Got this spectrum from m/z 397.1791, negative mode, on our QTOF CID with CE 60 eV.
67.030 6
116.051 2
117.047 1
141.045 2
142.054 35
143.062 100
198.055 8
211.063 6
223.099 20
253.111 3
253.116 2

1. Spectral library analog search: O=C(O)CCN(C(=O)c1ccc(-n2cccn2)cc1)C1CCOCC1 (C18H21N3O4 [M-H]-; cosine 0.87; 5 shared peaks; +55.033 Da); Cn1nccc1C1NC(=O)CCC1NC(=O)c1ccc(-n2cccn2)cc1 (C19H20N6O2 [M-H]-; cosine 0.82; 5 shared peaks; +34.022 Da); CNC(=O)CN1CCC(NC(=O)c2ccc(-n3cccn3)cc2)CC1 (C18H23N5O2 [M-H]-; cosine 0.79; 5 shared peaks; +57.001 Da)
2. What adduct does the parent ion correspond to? [M-H]-
3. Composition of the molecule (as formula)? C23H22N6O
4. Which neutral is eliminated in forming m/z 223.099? C10H10N2O
5. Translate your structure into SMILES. O=C(Nc1cccc(-c2nnc3n2CCCCC3)c1)c1ccc(-n2cccn2)cc1
